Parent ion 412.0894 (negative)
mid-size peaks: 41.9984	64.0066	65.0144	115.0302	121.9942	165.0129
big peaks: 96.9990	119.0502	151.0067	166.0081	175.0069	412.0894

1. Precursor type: [M-H]-
2. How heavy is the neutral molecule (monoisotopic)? 413.0965
3. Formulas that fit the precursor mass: C21H20ClN3O2S (+0.5 ppm), C18H21ClFN3O3S (-2.3 ppm), C11H21ClN7O6P (-3.1 ppm); 109 CHNOPSFCl formulas within 5 ppm
4. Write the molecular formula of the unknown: C21H20ClN3O2S
5. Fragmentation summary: 175.0069 C9H4ClN2-, 166.0081 C6H4N3OS-, 119.0502 C8H7O-
6. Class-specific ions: 41.9984 = cyanate
7. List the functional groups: amide, methoxy, thioether, benzene ring, pyrazole, aryl chloride
8. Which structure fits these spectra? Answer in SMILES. COc1ccc(CCC(=O)Nc2c3c(nn2-c2ccc(Cl)cc2)CSC3)cc1
9. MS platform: Orbitrap ID-X, MSn scans merged into one pseudo-MS2
10. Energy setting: merged NCE 20/40/60
